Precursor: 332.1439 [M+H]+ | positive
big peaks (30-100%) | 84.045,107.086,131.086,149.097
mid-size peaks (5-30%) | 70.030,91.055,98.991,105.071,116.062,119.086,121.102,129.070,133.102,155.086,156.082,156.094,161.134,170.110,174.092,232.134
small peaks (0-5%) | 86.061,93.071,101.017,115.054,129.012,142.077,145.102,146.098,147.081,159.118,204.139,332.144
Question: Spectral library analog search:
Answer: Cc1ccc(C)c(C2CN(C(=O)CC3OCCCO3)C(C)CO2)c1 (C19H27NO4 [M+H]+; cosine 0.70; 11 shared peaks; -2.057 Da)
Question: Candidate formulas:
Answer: C11H27Cl2N5S (+0.6 ppm), C17H21N3O2S (+3.6 ppm), C14H25N3O2S2 (-6.6 ppm); 52 CHNOPSFCl formulas within 10 ppm
Question: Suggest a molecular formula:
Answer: C17H21N3O2S
Question: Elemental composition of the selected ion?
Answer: C17H22N3O2S+
Question: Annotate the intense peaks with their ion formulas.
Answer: 149.097 C10H13O+, 131.086 C10H11+, 84.045 C4H6NO+
Question: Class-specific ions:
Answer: 91.055 = benzyl/tropylium
Question: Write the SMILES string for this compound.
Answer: Cc1ccc(C)c(C2CN(C(=O)c3snnc3C)C(C)CO2)c1
Question: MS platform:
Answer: Bruker timsTOF Pro 2
Question: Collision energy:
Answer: 40 eV
